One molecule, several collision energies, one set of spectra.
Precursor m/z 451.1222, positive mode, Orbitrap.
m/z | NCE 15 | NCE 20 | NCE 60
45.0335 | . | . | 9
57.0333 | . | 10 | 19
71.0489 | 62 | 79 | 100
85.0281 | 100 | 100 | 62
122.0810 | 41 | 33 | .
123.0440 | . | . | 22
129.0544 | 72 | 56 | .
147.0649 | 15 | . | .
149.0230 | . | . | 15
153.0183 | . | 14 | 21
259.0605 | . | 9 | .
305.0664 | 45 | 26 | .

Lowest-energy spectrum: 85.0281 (C4H5O2+) on top. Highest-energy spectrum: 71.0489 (C4H7O+) on top.
{"adduct": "[M+H]+", "fragments": "305.0664 C15H13O7+, 153.0183 C7H5O4+, 149.0230 C8H5O3+, 147.0649 C6H11O4+, 129.0544 C6H9O3+, 123.0440 C7H7O2+, 85.0281 C4H5O2+, 71.0489 C4H7O+", "formula": "C21H22O11", "np_class": "Shikimates and Phenylpropanoids; Flavonoids", "name": "Astilbin", "smiles": "c1c(C2Oc3cc(O)cc(O)c3C(=O)C2OC2OC(C)C(O)C(O)C2O)ccc(O)c1O"}
